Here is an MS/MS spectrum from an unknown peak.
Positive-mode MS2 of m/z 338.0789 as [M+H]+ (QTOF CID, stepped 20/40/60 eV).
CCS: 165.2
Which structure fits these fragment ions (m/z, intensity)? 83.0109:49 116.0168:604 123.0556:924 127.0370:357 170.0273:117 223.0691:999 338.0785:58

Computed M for [M+H]+: 338.0789 - 1.0073 = 337.0716
Of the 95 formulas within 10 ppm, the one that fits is C12H14F3N3O3S (+2.5 ppm, RDBE 6).
Peak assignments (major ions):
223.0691 C8H10F3N2O2+, loss of C4H5NOS
127.0370 C4H6F3O+, loss of C8H9N3O2S
123.0556 C6H7N2O+, loss of C6H8F3NO2S
116.0168 C4H6NOS+, loss of C8H9F3N2O2
83.0109 C2H2F3+, loss of C10H13N3O3S
Cleavage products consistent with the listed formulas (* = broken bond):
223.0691 *CCc1nc(C(C)OCC(F)(F)F)no1
127.0370 *C(C)OCC(F)(F)F
123.0556 *CCc1nc(C(*)C)no1
116.0168 *n1c(C)csc1=O
Identification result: 4-methyl-3-(2-{3-[1-(2,2,2-trifluoroethoxy)ethyl]-1,2,4-oxadiazol-5-yl}ethyl)-2,3-dihydro-1,3-thiazol-2-one (C12H14F3N3O3S) with SMILES Cc1csc(=O)n1CCc1nc(C(C)OCC(F)(F)F)no1.
